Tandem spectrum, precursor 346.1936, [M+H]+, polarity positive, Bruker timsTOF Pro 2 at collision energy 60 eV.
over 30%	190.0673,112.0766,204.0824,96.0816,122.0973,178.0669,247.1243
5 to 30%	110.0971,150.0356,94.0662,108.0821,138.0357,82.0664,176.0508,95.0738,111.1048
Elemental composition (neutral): C19H24FN3O2
Enter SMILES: CC(C)N1CCC(N2CCC(c3noc4cc(F)ccc34)CC2)C1=O
